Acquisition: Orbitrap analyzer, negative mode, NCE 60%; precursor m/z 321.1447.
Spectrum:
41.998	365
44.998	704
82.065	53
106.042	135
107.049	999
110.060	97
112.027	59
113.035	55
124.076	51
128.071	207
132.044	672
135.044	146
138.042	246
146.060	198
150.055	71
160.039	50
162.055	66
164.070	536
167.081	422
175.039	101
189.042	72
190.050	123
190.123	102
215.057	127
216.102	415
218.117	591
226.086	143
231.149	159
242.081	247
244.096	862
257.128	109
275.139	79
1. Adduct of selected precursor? [M+HCOO]-
2. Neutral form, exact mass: 276.1474
3. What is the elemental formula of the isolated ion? C16H21N2O5-
4. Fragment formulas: 244.096 C14H14NO3-, 218.117 C13H16NO2-, 216.102 C13H14NO2-, 167.081 C8H11N2O2-, 164.070 C9H10NO2-, 132.044 C8H6NO-, 107.049 C7H7O-, 41.998 CNO-
5. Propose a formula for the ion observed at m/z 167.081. C8H11N2O2-
6. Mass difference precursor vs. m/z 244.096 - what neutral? C2H7NO2
7. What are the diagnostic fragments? 41.998 = cyanate
8. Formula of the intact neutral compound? C15H20N2O3
9. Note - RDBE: 7
10. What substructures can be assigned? amide, phenol, benzene ring, piperidine
11. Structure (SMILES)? CNC(=O)C1CCCCN1C(=O)c1ccc(C)c(O)c1
